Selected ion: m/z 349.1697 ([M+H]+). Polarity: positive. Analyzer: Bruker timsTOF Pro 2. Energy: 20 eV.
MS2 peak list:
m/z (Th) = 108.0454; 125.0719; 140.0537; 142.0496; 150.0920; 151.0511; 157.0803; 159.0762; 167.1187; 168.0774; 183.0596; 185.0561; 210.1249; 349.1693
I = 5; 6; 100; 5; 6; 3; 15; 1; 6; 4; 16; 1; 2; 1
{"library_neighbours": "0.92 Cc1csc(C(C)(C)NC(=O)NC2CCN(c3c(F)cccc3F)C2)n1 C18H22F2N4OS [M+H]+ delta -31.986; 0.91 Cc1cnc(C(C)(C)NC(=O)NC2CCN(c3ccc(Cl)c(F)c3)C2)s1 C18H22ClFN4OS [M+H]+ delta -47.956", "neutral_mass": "348.1620", "formula": "C17H24N4O2S", "rdbe": "8", "groups": "urea, pyridine, thiazole", "smiles": "Cc1cnc(C(C)(C)NC(=O)NCc2cccnc2OC(C)C)s1"}
